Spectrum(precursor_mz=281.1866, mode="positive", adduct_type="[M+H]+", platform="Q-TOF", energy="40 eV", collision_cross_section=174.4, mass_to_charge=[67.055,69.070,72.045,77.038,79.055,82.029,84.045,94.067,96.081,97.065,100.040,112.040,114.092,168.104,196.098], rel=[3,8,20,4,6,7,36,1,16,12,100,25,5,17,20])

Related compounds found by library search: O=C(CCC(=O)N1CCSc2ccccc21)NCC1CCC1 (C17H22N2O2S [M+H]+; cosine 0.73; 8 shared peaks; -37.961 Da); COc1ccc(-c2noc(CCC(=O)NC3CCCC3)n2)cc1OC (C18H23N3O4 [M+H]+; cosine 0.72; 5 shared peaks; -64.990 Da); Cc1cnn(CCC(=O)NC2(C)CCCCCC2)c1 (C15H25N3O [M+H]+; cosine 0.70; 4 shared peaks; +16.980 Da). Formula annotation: C15H24N2O3. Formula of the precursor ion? C15H25N2O3+. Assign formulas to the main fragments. 112.040 C5H6NO2+, 100.040 C4H6NO2+, 84.045 C4H6NO+. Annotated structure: O=C(CCC(=O)N1CC(O)(C2CC2)C1)NC1CCCC1.
